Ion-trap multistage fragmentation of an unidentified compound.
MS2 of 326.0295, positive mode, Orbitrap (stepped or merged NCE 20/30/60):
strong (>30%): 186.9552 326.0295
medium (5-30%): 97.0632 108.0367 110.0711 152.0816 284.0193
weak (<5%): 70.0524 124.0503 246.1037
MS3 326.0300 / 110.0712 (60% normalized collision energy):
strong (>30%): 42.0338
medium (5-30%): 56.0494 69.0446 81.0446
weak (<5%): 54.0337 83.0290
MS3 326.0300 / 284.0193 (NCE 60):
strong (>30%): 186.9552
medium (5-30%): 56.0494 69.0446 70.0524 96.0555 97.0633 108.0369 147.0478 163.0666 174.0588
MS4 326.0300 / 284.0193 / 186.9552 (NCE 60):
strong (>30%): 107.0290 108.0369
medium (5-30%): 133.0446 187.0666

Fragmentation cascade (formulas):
C13H14BrFN3O+, minus C8H6BrFO gives C5H8N3+
C13H14BrFN3O+, minus C2H2O gives C11H12BrFN3+, minus C4H7N3 gives C7H5BrF+
So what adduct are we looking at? [M+H]+
Assigned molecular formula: C13H13BrFN3O
Propose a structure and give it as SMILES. CC(=O)N(Cc1cc(F)ccc1Br)c1cnn(C)c1
